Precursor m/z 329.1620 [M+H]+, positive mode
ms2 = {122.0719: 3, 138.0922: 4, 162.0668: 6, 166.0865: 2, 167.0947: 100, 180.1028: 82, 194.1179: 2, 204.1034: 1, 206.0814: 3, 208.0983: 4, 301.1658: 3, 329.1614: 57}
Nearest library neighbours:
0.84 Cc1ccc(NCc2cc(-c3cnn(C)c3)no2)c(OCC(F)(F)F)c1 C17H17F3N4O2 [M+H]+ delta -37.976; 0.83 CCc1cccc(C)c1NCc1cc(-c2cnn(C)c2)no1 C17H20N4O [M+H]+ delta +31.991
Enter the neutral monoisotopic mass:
328.1535
What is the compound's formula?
C17H20N4O3
Annotated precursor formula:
C17H21N4O3+
What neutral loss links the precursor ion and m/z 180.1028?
C7H7N3O
Structure, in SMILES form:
COc1cc(OC)cc(N(C)Cc2cc(-c3cnn(C)c3)no2)c1
Proper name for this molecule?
3,5-dimethoxy-N-methyl-N-{[3-(1-methyl-1H-pyrazol-4-yl)-1,2-oxazol-5-yl]methyl}aniline
Which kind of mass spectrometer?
Bruker timsTOF Pro 2
Energy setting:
20 eV
Collision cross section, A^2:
185.1
